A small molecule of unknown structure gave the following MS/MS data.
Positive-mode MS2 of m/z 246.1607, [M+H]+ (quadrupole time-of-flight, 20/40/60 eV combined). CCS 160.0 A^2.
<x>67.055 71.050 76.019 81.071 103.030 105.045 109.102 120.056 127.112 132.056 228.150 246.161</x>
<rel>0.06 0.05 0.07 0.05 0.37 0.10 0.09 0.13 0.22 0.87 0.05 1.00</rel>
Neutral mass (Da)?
245.1528
Precursor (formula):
C14H20N3O+
Fragment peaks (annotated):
132.056 C7H6N3+; 127.112 C8H15O+; 103.030 C6H3N2+
Formula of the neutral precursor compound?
C14H19N3O
Propose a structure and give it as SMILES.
N#Cc1ccc(NCCCC2CCCCO2)nc1
